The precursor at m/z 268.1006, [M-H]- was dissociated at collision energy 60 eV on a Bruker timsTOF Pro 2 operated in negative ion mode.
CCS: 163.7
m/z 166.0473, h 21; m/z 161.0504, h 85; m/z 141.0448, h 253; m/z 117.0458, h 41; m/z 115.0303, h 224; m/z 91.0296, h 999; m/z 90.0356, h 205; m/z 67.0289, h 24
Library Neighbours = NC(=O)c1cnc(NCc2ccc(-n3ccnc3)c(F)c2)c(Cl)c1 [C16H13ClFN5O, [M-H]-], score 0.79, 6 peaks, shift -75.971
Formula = C14H12FN5
Fragments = 161.0504 C9H6FN2-; 141.0448 C9H5N2-; 91.0296 C5H3N2-
Smiles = Fc1cc(CNc2cnccn2)ccc1-n1ccnc1
